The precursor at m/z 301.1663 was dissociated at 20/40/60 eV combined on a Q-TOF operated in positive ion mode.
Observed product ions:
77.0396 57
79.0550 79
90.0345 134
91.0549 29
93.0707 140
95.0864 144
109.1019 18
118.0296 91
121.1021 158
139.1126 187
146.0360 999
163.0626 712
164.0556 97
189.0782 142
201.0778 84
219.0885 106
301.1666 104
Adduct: [M+H]+
Neutral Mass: 300.1586
Formula: C16H20N4O2
Rdbe: 9
Smiles: O=C(NC1CCOC2(CCCC2)C1)c1cccc2nn[nH]c12
